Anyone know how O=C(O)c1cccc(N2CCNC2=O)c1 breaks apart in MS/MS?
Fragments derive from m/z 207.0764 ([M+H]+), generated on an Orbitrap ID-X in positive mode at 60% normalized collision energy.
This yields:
65.0383|22% 70.0284|10% [C3H4NO+] 91.0539|100% 92.0492|11% [C6H6N+] 95.0488|14% [C6H7O+] 105.0444|28% [C6H5N2+] 105.0570|34% [C7H7N+] 106.0648|21% [C7H8N+] 117.0571|38% [C8H7N+] 118.0649|41% [C8H8N+] 146.0472|10% [C8H6N2O+] 161.0708|54% [C9H9N2O+]
